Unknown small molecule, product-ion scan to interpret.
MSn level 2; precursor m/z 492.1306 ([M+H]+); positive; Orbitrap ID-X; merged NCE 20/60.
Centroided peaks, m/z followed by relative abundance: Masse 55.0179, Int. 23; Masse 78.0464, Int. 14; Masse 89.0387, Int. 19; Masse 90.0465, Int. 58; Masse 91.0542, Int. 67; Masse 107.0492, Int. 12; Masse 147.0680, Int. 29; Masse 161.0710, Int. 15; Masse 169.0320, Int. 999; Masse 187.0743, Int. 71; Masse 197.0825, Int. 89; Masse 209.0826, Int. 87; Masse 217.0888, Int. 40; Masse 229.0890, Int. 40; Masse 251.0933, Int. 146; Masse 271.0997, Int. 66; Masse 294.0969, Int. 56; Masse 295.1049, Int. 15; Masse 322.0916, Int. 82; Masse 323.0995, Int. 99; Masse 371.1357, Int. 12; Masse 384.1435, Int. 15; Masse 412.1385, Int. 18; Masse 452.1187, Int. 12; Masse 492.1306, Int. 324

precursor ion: C22H21F3N5O3S+
fragments: 251.0933 C14H11N4O+, 209.0826 C12H9N4+, 169.0320 C6H3F2N4+
diagnostic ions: 91.0542 = benzyl/tropylium
formula: C22H20F3N5O3S
rdbe: 14
smiles: CS(=O)(=O)c1cccc(CNc2nc(Nc3ccc4c(c3)CCC(=O)N4)ncc2C(F)(F)F)c1
